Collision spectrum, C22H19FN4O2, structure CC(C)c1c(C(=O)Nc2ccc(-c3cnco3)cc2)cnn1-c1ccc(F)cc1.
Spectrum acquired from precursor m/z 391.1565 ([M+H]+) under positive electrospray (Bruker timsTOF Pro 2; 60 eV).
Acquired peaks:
S (over 30%):
122.041	187.067	215.062	231.094
M (5 to 30%):
95.030	148.057	159.057	161.061	162.070	163.069	175.069	176.088	186.070	189.048	203.099	213.083
CCS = 213.0
